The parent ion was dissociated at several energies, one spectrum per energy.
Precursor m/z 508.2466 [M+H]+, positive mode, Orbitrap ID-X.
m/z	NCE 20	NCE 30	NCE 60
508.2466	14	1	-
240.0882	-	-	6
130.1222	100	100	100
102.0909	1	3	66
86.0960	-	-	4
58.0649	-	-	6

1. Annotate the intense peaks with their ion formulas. 130.1222 C7H16NO+; 102.0909 C5H12NO+
2. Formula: C26H30FN7O3
3. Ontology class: Organoheterocyclic compounds > Diazanaphthalenes > Benzodiazines
4. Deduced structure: CCN(CCO)CCCOc1ccc2c(Nc3cc(CC(=O)Nc4cccc(F)c4)[nH]n3)ncnc2c1
